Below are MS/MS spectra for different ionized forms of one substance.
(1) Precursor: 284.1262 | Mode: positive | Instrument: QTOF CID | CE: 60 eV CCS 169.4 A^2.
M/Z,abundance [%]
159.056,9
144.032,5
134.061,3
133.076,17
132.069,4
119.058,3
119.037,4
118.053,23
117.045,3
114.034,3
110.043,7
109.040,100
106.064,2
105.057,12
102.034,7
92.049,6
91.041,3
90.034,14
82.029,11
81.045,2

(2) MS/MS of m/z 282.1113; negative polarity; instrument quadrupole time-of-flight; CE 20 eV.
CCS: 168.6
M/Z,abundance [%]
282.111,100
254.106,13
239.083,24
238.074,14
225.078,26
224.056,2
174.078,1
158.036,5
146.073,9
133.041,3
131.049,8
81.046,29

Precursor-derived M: 283.1189 from 284.1262 as [M+H]+; 283.1186 from 282.1113 as [M-H]-.
1. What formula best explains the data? C13H13N7O
2. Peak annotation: from the [M+H]+ precursor, 109.040 C5H5N2O+, 102.034 C7H4N+, 92.049 C6H6N+, 90.034 C6H4N+
3. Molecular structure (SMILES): Cn1cc(C(=O)Nc2cccc(-c3nnnn3C)c2)cn1
